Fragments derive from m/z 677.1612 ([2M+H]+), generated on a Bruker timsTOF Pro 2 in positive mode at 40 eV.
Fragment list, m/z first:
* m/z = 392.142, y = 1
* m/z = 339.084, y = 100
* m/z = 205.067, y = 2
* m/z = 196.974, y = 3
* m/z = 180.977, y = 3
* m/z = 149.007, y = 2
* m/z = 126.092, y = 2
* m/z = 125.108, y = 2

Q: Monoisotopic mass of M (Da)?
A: 338.0759
Q: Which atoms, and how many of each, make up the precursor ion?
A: C30H37N4O6S4+
Q: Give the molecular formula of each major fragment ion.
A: 196.974 C8H5O2S2+
Q: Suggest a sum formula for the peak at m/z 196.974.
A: C8H5O2S2+
Q: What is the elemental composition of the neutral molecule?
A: C15H18N2O3S2
Q: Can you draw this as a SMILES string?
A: CN1CCC(CNS(=O)(=O)c2csc3ccccc23)CC1=O
Q: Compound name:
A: N-[(1-methyl-2-oxopiperidin-4-yl)methyl]-1-benzothiophene-3-sulfonamide
